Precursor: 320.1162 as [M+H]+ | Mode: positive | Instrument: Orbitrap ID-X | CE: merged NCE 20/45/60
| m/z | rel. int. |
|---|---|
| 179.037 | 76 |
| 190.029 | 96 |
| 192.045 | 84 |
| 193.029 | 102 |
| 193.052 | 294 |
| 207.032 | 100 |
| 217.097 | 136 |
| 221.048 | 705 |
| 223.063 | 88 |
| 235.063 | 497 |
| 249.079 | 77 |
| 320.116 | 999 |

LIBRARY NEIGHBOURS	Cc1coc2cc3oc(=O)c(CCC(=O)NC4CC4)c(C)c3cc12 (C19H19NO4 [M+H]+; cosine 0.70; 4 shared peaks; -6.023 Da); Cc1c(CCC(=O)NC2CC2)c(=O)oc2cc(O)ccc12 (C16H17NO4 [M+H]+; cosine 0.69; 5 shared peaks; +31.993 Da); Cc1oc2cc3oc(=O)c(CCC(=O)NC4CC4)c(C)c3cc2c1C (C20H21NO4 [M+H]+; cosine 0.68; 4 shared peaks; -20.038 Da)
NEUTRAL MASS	319.1088
FORMULA	C16H18ClN3O2
FRAGMENTS	235.063 C12H12ClN2O+, 223.063 C11H12ClN2O+, 221.048 C11H10ClN2O+, 207.032 C10H8ClN2O+, 193.052 C10H10ClN2+
SMILES	COc1ccc2ncc(Cl)c(N(C)CC(=O)NC3CC3)c2c1
